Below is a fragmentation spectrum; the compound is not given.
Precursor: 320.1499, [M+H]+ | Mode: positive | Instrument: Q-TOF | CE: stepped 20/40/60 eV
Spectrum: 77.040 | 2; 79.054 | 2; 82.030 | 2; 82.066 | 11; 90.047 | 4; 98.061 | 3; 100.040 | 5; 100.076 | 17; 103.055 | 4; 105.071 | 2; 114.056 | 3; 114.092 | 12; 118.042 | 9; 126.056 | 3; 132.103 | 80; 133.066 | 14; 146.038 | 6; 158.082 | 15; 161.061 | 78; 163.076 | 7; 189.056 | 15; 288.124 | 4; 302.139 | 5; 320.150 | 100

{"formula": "C17H21NO5", "smiles": "COc1ccc2c(CC(=O)N3CC(OC)CC3CO)coc2c1"}
